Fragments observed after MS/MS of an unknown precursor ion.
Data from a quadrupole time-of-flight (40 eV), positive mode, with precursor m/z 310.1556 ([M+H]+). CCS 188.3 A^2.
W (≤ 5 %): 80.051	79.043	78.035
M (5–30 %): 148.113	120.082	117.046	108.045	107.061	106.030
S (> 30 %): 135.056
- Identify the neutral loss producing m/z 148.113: C8H6N2O2
- What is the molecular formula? C18H19N3O2
- In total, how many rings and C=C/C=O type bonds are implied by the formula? 11
- Give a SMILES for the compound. Cc1ccc2c(c1)N(C(=O)CNC(=O)c1cccnc1)CCC2
